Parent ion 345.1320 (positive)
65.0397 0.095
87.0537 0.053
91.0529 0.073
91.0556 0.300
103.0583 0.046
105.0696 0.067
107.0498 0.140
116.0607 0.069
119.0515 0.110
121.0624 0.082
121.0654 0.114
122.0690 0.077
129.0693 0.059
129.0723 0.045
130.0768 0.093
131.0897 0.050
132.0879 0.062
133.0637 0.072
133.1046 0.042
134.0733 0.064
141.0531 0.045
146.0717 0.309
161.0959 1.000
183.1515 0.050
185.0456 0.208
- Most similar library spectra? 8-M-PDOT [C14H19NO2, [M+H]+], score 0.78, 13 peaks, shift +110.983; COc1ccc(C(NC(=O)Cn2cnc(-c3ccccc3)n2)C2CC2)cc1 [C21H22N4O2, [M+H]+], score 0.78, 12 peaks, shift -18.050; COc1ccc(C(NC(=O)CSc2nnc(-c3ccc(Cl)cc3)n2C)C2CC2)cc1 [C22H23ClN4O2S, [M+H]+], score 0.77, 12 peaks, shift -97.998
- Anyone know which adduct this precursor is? [M+Na]+
- neutral_monoisotopic_mass: 322.1430
- Which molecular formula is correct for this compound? C18H18N4O2
- Which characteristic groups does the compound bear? amide; methoxy; benzene ring; imidazole; pyrimidine
- Suggested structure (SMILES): COc1ccc(C(NC(=O)c2cn3cccnc3n2)C2CC2)cc1
- Which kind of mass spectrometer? Bruker timsTOF Pro 2
- Which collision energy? 40 eV
- CCS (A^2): 194.8
